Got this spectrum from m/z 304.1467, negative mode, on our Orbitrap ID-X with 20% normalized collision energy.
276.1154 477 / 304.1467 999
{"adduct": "[M-H]-", "neutral_mass": "305.1528", "formula": "C19H19N3O", "neutral_losses": "C2H4 (ethylene) to 276.1154", "groups": "amide, benzene ring, imidazole", "smiles": "Cc1nc2c(C(=O)NC3(c4ccccc4)CCC3)cccc2[nH]1"}
